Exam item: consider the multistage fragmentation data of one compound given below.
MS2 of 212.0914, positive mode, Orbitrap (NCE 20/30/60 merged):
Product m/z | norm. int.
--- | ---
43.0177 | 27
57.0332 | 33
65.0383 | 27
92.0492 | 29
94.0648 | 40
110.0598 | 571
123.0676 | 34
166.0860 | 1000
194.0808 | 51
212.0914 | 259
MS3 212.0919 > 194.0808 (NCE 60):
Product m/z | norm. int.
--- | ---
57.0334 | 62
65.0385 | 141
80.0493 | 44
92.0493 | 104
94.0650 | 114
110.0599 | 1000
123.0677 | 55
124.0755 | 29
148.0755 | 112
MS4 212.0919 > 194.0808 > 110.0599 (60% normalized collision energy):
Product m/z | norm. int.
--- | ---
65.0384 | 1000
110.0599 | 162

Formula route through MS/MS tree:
C10H14NO4+ -(H2O)-> C10H12NO3+ -(C4H4O2)-> C6H8NO+
adduct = [M+H]+
formula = C10H13NO4
name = 2-hydroxy-2-methyl-3-(6-methyl-2-oxo-1,2-dihydropyridin-1-yl)propanoic acid
smiles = CC(O)(Cn1c(C)cccc1=O)C(=O)O
